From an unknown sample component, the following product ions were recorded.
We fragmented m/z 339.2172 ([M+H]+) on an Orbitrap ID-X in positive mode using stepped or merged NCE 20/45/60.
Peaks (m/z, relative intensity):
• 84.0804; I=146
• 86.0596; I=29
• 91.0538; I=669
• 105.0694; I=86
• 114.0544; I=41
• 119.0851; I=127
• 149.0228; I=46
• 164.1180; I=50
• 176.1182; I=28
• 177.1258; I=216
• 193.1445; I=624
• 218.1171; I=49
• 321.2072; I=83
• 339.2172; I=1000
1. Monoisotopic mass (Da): 338.2107
2. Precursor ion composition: C20H27N4O+
3. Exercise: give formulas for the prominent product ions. 193.1445 C10H17N4+, 177.1258 C10H15N3+, 119.0851 C9H11+, 91.0538 C7H7+, 84.0804 C5H10N+
4. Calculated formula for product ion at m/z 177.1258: C10H15N3+
5. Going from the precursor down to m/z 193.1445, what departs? C10H10O
6. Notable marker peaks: 91.0538 = benzyl/tropylium; 84.0804 = tetrahydropyridinium (piperidine type)
7. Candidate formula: C20H26N4O
8. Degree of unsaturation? 10
9. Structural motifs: amide, benzene ring, piperidine, pyrimidine
10. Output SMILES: CCC(C(=O)NCc1nccc(N2CCCCC2)n1)c1ccccc1
